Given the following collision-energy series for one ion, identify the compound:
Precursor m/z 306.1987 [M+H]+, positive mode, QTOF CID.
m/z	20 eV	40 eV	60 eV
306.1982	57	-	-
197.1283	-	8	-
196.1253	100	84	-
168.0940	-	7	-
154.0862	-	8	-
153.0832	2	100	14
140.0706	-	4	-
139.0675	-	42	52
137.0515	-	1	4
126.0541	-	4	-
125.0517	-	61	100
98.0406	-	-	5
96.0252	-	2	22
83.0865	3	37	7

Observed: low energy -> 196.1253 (C10H15FN3+) base peak; high energy -> 125.0517 (C6H6FN2+) base peak.
Which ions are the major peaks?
196.1253 C10H15FN3+, 153.0832 C8H10FN2+, 139.0675 C7H8FN2+, 125.0517 C6H6FN2+, 96.0252 C5H3FN+, 83.0865 C6H11+
Deduce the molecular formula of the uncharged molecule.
C17H24FN3O
Deduced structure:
C1CN(C(=O)CC2CCCC2)CCCN1c1cccc(F)n1
